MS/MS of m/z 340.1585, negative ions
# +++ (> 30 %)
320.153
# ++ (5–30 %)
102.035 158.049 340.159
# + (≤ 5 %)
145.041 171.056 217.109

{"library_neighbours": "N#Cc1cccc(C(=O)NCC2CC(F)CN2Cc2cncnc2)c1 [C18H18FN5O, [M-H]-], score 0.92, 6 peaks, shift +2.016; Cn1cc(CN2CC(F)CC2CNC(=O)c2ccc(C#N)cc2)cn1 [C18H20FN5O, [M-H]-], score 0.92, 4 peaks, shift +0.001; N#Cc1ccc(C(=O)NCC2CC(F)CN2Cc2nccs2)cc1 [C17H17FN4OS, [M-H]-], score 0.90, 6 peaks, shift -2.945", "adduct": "[M-H]-", "formula": "C18H20FN5O", "precursor_ion": "C18H19FN5O-", "smiles": "Cn1nccc1CN1CC(F)CC1CNC(=O)c1ccc(C#N)cc1", "instrument": "Bruker timsTOF Pro 2", "collision_energy": "20/40/60 eV combined", "ccs": "183.3"}
